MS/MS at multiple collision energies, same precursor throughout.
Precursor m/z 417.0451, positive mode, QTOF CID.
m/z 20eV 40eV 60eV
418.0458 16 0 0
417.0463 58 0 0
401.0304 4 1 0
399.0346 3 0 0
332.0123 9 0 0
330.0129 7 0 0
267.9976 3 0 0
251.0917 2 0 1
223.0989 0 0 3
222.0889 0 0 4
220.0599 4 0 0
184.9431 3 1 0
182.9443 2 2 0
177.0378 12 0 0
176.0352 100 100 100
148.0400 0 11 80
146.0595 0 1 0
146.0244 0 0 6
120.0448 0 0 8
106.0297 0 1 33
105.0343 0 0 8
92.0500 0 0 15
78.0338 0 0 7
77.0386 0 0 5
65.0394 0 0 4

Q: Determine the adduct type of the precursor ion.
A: [M+H]+
Q: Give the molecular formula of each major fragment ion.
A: 176.0352 C9H6NO3+; 148.0400 C8H6NO2+; 106.0297 C6H4NO+; 92.0500 C6H6N+
Q: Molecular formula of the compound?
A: C19H17BrN2O4
Q: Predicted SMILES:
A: O=C1COc2ccc(C(=O)N3CCOC(c4ccc(Br)cc4)C3)cc2N1
